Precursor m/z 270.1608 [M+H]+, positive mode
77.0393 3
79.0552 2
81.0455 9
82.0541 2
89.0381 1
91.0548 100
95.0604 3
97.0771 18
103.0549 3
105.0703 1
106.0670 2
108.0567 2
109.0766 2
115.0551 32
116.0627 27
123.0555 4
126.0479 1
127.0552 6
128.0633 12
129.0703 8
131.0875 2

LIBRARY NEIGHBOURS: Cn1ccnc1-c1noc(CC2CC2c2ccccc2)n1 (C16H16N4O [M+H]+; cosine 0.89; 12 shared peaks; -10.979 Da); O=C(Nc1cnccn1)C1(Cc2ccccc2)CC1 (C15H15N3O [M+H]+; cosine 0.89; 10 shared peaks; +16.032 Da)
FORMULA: C16H19N3O
FRAGMENTS: 129.0703 C10H9+; 128.0633 C10H8+; 127.0552 C10H7+; 116.0627 C9H8+; 115.0551 C9H7+; 97.0771 C5H9N2+; 91.0548 C7H7+; 81.0455 C4H5N2+
SMILES: C1(CNC(=O)c2cc(C)nn2C)CC1c1ccccc1
INSTRUMENT: Bruker timsTOF Pro 2
COLLISION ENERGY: 60 eV
CCS: 172.2
